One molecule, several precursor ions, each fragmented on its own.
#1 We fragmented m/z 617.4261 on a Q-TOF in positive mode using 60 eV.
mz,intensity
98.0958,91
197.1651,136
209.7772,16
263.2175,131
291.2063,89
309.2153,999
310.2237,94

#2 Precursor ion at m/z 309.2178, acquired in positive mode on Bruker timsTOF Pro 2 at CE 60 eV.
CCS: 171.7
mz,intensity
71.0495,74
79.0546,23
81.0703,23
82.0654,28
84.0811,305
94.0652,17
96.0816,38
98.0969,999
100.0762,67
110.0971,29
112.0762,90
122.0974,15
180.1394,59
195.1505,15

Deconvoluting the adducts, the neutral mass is 308.2094 from 617.4261 as [2M+H]+, 308.2105 from 309.2178 as [M+H]+.
Q: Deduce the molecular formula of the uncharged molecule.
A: C17H28N2O3
Q: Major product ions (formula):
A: from the [2M+H]+ precursor, 309.2153 C17H29N2O3+, 291.2063 C17H27N2O2+, 197.1651 C11H21N2O+, 98.0958 C6H12N+
Q: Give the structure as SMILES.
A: C1(CC(=O)O)(CN2CCC(CN3CCCCC3=O)CC2)CC1
